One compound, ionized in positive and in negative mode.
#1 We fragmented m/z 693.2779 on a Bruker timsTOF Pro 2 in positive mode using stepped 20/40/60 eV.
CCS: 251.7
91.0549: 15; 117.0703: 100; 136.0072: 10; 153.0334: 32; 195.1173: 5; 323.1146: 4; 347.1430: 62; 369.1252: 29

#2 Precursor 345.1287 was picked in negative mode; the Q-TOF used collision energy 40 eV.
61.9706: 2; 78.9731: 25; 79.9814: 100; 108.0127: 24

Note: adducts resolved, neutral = 346.1353 from 693.2779 as [2M+H]+, 346.1360 from 345.1287 as [M-H]-.
From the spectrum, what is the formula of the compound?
C18H22N2O3S
Fragment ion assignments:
from the [2M+H]+ precursor, 195.1173 C15H15+, 136.0072 C3H6NO3S+, 117.0703 C9H9+, 91.0549 C7H7+
Connectivity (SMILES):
S(N)(=O)(=O)C(C)C(=O)NC(CCc1ccccc1)c1ccccc1
